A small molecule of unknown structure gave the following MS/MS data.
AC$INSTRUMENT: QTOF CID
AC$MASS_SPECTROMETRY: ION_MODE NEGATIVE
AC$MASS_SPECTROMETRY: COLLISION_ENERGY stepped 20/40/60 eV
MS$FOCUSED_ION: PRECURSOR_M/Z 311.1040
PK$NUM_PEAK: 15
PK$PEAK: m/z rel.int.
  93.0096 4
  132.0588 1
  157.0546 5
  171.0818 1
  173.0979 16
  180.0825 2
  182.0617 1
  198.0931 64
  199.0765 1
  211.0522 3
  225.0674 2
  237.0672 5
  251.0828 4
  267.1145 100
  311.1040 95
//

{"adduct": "[M-H]-", "neutral_mass": "312.1110", "neutral_losses": "CO2 (carbon dioxide) to 267.1145; C3H6O2 (C3H6O2 (methyl acetate or propionic acid)) to 237.0672", "formula": "C17H16N2O4", "rdbe": "11", "smiles": "CC1(C)Cc2cc(C=Cc3ncc(C(=O)O)c(=O)[nH]3)ccc2O1", "name": "2-[2-(2,2-dimethyl-2,3-dihydro-1-benzofuran-5-yl)ethenyl]-6-oxo-1,6-dihydropyrimidine-5-carboxylic acid"}
